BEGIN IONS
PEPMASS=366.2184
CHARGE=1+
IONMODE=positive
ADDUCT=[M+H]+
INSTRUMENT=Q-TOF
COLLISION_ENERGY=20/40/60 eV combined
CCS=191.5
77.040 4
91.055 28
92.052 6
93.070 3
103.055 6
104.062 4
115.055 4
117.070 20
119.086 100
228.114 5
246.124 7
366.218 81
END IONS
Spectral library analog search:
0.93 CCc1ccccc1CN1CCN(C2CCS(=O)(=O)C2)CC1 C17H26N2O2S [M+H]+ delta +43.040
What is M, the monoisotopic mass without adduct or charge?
365.2103
Determine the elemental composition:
C22H27N3O2
What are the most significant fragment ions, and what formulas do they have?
246.124 C13H16N3O2+, 119.086 C9H11+, 117.070 C9H9+, 103.055 C8H7+, 91.055 C7H7+
Record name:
rac-2-[(4aR,7aS)-6-[(2-ethylphenyl)methyl]-octahydropyrrolo[3,4-b][1,4]oxazine-4-carbonyl]-3-methylpyridine
Write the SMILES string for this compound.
CCc1ccccc1CN1CC2OCCN(C(=O)c3ncccc3C)C2C1
